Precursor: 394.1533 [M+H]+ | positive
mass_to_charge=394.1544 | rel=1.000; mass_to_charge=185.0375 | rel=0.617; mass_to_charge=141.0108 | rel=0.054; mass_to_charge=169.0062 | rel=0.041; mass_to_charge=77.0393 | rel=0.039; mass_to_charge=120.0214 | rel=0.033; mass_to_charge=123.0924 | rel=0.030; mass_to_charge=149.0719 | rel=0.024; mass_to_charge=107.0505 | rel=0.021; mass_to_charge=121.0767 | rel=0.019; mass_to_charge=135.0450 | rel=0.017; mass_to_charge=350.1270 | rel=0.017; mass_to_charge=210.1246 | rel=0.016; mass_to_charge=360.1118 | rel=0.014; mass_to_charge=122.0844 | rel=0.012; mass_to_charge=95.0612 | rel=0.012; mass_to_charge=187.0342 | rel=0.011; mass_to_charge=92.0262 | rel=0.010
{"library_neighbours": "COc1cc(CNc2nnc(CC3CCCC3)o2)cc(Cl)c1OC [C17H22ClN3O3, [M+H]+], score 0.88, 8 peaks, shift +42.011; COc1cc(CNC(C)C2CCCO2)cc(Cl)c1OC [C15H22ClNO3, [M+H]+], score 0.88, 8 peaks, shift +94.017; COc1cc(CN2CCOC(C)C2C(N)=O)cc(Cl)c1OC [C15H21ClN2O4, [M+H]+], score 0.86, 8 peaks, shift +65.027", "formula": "C19H24ClN3O4", "smiles": "COc1cc(CNC(=O)c2c3c(nn2C)C(C)OC(C)C3)cc(Cl)c1OC", "instrument": "Bruker timsTOF Pro 2", "collision_energy": "20/40/60 eV combined", "ccs": "198.8"}
